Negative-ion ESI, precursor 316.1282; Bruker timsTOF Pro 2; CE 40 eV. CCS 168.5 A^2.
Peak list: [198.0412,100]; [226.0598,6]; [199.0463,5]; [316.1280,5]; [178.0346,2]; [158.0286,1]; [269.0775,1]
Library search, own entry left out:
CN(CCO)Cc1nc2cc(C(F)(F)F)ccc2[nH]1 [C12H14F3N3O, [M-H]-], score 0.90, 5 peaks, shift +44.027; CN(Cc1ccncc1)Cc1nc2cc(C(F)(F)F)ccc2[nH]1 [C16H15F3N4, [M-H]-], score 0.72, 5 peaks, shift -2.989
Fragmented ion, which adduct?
[M-H]-
Formula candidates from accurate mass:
C14H18F3N3O2 (+1.2 ppm), C16H25ClFNS (-8.0 ppm), C20H16FN3 (+8.4 ppm), C10H14F3N9 (+9.6 ppm); 38 CHNOPSFCl formulas within 10 ppm
Provide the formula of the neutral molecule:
C14H18F3N3O2
Product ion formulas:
226.0598 C10H7F3N3-; 198.0412 C9H5F3N2-
Structure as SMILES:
C(CN(C)Cc1nc2cc(C(F)(F)F)ccc2[nH]1)(OC)OC
So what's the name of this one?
(2,2-dimethoxyethyl)(methyl){[5-(trifluoromethyl)-1H-1,3-benzodiazol-2-yl]methyl}amine
